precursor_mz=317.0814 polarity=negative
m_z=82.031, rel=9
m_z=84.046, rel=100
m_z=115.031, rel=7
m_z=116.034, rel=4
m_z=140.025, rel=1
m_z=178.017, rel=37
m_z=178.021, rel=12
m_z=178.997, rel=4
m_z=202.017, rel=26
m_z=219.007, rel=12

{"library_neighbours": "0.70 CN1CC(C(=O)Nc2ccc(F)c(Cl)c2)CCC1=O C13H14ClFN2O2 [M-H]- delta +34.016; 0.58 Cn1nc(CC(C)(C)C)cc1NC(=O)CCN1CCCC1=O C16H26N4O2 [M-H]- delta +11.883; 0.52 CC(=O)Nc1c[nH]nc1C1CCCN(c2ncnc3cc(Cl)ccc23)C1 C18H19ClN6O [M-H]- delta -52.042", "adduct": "[M-H]-", "candidate_formulas": "C15H15ClN4O2 (+1.0 ppm), C9H19FN2O7S (-3.2 ppm), C8H11F5N6O2 (+7.3 ppm); 76 CHNOPSFCl formulas within 10 ppm", "formula": "C15H15ClN4O2", "precursor_ion": "C15H14ClN4O2-", "name": "N-(6-chloro-1,8-naphthyridin-2-yl)-3-(2-oxopyrrolidin-1-yl)propanamide", "smiles": "O=C(CCN1CCCC1=O)Nc1ccc2cc(Cl)cnc2n1", "instrument": "Bruker timsTOF Pro 2", "collision_energy": "60 eV", "ccs": "175.3"}
